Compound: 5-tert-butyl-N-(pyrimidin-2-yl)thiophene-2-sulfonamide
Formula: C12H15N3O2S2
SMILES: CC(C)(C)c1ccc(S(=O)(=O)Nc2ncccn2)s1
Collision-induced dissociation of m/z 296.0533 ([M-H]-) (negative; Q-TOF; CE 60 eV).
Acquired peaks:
[65.0141: I = 0.03; 90.0340: I = 0.02; 92.0263: I = 0.90 (C4H2N3-); 94.0409: I = 0.07 (C4H4N3-); 106.0417: I = 0.03; 138.0362: I = 0.03; 143.0239: I = 0.02; 202.0416: I = 0.06; 202.0463: I = 0.04; 216.0601: I = 1.00; 217.0706: I = 0.02; 280.0219: I = 0.07 (C11H10N3O2S2-); 280.0296: I = 0.05 (C12H12N2O2S2-)]
